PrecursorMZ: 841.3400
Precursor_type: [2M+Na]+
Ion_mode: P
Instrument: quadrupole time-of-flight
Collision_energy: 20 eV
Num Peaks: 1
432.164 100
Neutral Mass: 409.1750
Formula: C21H23N5O4
Precursor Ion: C42H46N10NaO8+
